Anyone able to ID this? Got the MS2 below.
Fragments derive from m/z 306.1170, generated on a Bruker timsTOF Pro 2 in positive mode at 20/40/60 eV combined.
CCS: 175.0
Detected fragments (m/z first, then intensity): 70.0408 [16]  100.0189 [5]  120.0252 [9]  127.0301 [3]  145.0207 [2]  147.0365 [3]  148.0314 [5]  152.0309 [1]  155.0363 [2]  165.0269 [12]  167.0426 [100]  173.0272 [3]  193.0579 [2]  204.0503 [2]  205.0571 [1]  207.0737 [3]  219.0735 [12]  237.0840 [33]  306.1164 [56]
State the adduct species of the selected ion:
[M+H]+
Monoisotopic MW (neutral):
305.1088
Proposed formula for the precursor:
C14H14F2N5O+
What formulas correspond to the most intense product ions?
237.0840 C12H11F2N2O+; 167.0426 C8H5F2N2+; 70.0408 C2H4N3+
What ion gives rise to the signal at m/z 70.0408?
C2H4N3+
Which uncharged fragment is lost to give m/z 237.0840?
C2H3N3
From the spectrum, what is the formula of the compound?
C14H13F2N5O
In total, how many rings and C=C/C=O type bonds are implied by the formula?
10
What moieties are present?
alcohol, aniline nitrogen, nitrile, benzene ring, pyrrolidine, aryl fluoride
Can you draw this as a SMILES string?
N#Cc1cc(F)c(N2CCC(O)(Cn3ccnn3)C2)c(F)c1
